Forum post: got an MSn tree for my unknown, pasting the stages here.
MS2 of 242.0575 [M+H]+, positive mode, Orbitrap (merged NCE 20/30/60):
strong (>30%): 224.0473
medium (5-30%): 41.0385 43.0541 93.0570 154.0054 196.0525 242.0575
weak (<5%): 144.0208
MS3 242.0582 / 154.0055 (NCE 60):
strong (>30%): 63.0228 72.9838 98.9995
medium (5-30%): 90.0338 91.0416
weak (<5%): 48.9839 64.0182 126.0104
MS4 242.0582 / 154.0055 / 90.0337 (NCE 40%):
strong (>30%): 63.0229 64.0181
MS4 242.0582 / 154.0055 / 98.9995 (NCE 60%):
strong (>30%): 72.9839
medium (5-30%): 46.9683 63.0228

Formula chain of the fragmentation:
C11H13ClNO3+, minus C4H8O2 gives C7H5ClNO+, minus CHClO gives C6H4N+
C11H13ClNO3+, minus C4H8O2 gives C7H5ClNO+, minus C2HNO gives C5H4Cl+
{"formula": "C11H12ClNO3", "smiles": "CC(C)C(=O)Nc1ccc(Cl)c(C(=O)O)c1", "name": "2-chloro-5-(2-methylpropanamido)benzoic acid"}
